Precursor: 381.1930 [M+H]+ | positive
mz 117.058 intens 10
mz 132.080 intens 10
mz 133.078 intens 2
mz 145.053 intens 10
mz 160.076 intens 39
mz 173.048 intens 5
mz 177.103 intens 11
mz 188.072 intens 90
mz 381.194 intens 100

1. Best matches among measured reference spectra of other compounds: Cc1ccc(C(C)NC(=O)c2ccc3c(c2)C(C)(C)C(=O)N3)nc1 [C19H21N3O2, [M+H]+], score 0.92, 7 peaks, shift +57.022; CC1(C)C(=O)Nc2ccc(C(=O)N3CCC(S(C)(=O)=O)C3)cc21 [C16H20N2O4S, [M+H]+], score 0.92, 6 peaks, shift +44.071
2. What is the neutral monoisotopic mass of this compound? 380.1848
3. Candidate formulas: C10H27ClF2N8O3 (-1.4 ppm), C13H26ClFN8O2 (+1.6 ppm), C21H24N4O3 (+2.3 ppm), C17H32O7S (-3.0 ppm); 69 CHNOPSFCl formulas within 10 ppm
4. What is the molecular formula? C21H24N4O3
5. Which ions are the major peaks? 188.072 C11H10NO2+, 177.103 C10H13N2O+, 160.076 C10H10NO+, 132.080 C9H10N+, 117.058 C8H7N+
6. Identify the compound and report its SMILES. CC1(C)C(=O)Nc2cc(C(=O)NCc3cccc(N4CCOCC4)n3)ccc21
7. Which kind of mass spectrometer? Bruker timsTOF Pro 2
8. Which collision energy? stepped 20/40/60 eV
9. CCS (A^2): 200.2
